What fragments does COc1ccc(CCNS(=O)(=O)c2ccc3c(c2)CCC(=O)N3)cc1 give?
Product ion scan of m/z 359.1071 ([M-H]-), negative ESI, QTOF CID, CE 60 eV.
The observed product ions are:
133.0526: 0.03
144.0452: 0.22
145.0529: 1.00
146.0603: 0.39
160.0636: 0.03
161.0501: 0.27
210.0228: 0.03
Collision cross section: 177.3
